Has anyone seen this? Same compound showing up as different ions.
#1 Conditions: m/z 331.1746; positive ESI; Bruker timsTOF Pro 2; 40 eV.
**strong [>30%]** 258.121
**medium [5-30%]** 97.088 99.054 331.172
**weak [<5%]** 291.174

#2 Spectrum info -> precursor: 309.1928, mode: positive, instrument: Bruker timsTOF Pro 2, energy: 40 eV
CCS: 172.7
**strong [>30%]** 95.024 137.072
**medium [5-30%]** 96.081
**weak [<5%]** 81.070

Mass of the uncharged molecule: 308.1854 from 331.1746 as [M+Na]+, 308.1855 from 309.1928 as [M+H]+.
FORMULA	C15H24N4O3
FRAGMENTS	from the [M+Na]+ precursor, 258.121 C12H17N3NaO2+; 99.054 C4H7N2O+; 97.088 C6H11N+
SMILES	C1CN(C(=O)c2cn(C(C)C)cn2)CC(O)(CC(=O)NC)C1
